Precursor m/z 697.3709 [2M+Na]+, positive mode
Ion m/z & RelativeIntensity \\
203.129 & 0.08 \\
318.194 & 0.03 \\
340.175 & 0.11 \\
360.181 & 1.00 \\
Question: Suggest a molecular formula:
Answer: C16H24FN5O2
Question: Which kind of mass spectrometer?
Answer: Bruker timsTOF Pro 2
Question: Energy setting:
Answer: 60 eV
Question: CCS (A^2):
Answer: 260.2
